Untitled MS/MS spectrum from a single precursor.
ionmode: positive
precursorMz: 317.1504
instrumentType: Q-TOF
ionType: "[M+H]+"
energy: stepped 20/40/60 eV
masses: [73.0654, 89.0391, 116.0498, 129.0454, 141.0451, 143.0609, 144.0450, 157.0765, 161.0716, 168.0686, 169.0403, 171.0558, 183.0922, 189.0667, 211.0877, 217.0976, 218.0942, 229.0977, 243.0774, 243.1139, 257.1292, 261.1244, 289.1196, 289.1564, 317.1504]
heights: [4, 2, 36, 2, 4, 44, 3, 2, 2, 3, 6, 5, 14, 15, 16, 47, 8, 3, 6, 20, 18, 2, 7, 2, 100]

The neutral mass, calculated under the [M+H]+ assumption, is 317.1504 - 1.0073 = 316.1431 Da.
45 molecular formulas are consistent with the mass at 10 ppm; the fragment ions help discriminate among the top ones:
C8H22FN6O4P +2.2 ppm, 80%
C17H20N2O4 +2.6 ppm, 100%
C10H17FN8O3 +7.5 ppm, 66%
Preferred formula C17H20N2O4 -- +2.6 ppm, RDBE 9, strongest fragment support.
Sub-formulas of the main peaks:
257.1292 C15H17N2O2+, loss of C2H4O2
243.1139 C14H15N2O2+, loss of C3H6O2
217.0976 C12H13N2O2+, loss of C5H8O2
211.0877 C13H11N2O+, loss of C4H10O3
143.0609 C9H7N2+, loss of C8H14O4
Rough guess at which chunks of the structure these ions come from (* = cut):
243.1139 *c1cc(NC(=O)C(CC)OC)c2ccccc2n1
217.0976 *Nc1cc(C(=O)OCC)nc2ccccc12
211.0877 *c1cc(NC(=O)C(*)CC)c2ccccc2n1
143.0609 *Nc1cc(*)nc2ccccc12
Candidate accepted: CCOC(=O)c1cc(NC(=O)C(CC)OC)c2ccccc2n1, C17H20N2O4.
